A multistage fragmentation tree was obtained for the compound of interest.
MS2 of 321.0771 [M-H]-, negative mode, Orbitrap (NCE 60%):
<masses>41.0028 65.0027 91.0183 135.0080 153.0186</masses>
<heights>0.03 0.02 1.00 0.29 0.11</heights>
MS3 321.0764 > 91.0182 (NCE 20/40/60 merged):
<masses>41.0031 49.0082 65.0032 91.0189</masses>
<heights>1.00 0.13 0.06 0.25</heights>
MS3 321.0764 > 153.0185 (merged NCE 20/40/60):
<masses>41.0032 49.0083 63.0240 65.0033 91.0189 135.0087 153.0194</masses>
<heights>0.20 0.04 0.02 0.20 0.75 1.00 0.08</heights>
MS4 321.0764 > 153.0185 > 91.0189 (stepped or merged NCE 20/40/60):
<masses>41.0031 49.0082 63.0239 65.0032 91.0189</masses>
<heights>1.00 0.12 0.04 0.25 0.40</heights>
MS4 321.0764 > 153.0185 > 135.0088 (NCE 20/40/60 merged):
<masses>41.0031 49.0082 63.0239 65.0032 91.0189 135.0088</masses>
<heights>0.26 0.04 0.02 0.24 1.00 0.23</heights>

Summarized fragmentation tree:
C19H13O5- -(C13H10O4)-> C6H3O-
C19H13O5- -(C12H8O)-> C7H5O4- -(CH2O3)-> C6H3O-
C19H13O5- -(C12H8O)-> C7H5O4- -(H2O)-> C7H3O3-
Suggest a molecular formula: C19H14O5
Structure, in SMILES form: O=C(COC(=O)c1ccc(O)cc1O)c1ccc2ccccc2c1
